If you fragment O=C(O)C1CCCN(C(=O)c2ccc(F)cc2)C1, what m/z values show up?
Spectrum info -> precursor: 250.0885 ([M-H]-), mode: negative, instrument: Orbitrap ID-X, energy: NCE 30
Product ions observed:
large: [206.0980 [C12H13FNO-]]
medium: [95.0298 [C6H4F-]	138.0356 [C7H5FNO-]	250.0880 [C13H13FNO3-]]
small: [41.9981 [CNO-]]
